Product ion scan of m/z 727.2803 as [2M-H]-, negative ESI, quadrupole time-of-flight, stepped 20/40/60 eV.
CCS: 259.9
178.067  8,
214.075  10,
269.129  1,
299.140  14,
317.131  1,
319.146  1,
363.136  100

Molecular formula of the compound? C18H21FN2O5. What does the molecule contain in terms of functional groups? carboxylic acid, amide, lactam, benzene ring, aryl fluoride. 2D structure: O=C(O)CN(C(=O)c1cc(N2CCCC2=O)ccc1F)C1CCOCC1.
